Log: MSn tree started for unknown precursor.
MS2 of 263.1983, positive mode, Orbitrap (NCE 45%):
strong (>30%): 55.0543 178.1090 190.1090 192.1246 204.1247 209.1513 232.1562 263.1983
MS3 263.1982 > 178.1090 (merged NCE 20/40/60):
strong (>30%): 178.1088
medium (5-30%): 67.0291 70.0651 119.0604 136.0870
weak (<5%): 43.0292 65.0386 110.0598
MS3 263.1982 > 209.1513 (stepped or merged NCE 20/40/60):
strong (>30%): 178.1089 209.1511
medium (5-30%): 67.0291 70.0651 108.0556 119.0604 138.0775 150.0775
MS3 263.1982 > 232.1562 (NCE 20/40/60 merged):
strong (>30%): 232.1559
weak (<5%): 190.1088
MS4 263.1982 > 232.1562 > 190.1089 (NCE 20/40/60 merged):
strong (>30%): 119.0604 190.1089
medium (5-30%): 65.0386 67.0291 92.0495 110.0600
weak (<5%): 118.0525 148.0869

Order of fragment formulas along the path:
C13H23N6+ -(C5H11N)-> C8H12N5+
C13H23N6+ -(C4H6)-> C9H17N6+
C13H23N6+ -(CH5N)-> C12H18N5+ -(C3H6)-> C9H12N5+
{"adduct": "[M+H]+", "formula": "C13H22N6", "smiles": "CNC1CCN(c2cc(NCC3CC3)nc(N)n2)C1", "name": "Adriforant"}
